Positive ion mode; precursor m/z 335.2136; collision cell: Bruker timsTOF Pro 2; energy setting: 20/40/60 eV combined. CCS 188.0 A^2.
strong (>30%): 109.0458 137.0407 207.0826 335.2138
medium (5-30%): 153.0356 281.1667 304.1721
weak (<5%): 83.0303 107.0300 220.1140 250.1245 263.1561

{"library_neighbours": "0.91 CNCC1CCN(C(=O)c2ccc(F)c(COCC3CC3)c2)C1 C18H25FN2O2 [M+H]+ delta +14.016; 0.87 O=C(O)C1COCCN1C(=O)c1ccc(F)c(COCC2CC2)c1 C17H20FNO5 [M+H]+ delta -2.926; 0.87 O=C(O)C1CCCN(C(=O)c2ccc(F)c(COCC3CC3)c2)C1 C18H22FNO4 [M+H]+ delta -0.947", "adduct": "[M+H]+", "formula": "C19H27FN2O2", "fragments": "304.1721 C18H23FNO2+, 281.1667 C15H22FN2O2+, 207.0826 C12H12FO2+, 137.0407 C8H6FO+, 109.0458 C7H6F+", "neutral_losses": "CH5N (methylamine) to 304.1721", "smiles": "CNCC1CCCN(C(=O)c2ccc(F)c(COCC3CC3)c2)C1", "name": "[(1-{3-[(cyclopropylmethoxy)methyl]-4-fluorobenzoyl}piperidin-3-yl)methyl](methyl)amine"}
